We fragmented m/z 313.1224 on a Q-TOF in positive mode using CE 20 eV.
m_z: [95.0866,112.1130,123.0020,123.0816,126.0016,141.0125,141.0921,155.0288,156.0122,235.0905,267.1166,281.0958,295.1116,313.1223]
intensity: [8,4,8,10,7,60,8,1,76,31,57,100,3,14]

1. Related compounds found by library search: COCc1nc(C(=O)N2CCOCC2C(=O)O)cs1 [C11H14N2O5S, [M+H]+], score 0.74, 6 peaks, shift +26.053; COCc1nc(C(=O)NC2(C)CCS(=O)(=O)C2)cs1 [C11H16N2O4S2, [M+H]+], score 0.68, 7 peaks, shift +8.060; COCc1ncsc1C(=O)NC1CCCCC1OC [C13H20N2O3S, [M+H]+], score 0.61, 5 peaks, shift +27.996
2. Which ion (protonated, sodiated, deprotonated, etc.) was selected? [M+H]+
3. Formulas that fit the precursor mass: C14H20N2O4S (+2.4 ppm), C17H19F3S (-2.7 ppm), C10H20N2O9 (-5.6 ppm), C15H21O5P (+7.9 ppm); 49 CHNOPSFCl formulas within 10 ppm
4. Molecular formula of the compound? C14H20N2O4S
5. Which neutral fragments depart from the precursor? CH4O (methanol) to 281.0958
6. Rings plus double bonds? 6
7. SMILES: COCc1ncsc1C(=O)NC1(C(=O)O)CCCCCC1
8. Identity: 1-[4-(methoxymethyl)-1,3-thiazole-5-amido]cycloheptane-1-carboxylic acid
